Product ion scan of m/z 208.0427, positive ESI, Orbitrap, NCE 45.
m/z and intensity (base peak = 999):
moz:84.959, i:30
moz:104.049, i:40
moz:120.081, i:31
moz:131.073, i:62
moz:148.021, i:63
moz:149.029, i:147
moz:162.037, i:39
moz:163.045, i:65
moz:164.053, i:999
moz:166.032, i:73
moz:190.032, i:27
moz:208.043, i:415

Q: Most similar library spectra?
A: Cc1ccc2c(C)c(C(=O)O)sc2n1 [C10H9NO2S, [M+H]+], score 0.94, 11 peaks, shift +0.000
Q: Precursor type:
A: [M+H]+
Q: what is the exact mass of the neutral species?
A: 207.0354
Q: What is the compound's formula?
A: C10H9NO2S
Q: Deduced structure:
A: Cc1cc(C)c2cc(C(=O)O)sc2n1
